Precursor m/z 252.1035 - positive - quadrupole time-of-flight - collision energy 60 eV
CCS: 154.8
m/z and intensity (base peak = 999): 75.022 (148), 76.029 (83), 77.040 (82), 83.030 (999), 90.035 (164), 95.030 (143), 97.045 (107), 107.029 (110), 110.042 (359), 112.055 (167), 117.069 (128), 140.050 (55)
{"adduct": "[M+H]+", "formula": "C13H14FNO3", "smiles": "C(C)(=O)Nc1ccc(F)c(C(=O)OCC2CC2)c1", "name": "cyclopropylmethyl 5-acetamido-2-fluorobenzoate"}
